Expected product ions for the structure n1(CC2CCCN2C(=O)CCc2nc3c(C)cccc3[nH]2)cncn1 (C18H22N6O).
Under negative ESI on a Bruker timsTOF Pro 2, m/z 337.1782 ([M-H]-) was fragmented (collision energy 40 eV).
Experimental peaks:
68.025 11 C2H2N3-
157.076 100 C10H9N2-
185.071 38 C11H9N2O-
CCS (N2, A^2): 176.8
